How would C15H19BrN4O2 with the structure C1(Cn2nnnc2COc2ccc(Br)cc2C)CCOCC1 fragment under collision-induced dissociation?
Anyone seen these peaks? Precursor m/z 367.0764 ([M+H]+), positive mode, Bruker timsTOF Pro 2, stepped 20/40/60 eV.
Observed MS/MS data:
m/z 79.0553;0.05 81.0708;0.15 99.0811;1.00 168.9654;0.05 185.9677;0.08 198.9759;0.08 269.0042;0.14 367.0768;0.31
CCS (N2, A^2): 183.9
